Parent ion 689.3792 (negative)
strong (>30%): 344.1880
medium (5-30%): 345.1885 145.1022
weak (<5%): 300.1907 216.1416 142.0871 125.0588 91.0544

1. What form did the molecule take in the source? [2M-H]-
2. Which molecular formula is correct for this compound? C20H27NO4
3. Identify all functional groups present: carboxylic acid, amide, benzene ring, piperidine
4. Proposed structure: c1(C(=O)O)ccccc1CC1CCN(C(=O)CC2CCCCO2)CC1
5. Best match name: 2-({1-[2-(oxan-2-yl)acetyl]piperidin-4-yl}methyl)benzoic acid
6. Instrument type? Bruker timsTOF Pro 2
7. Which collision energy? stepped 20/40/60 eV
8. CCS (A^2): 264.3
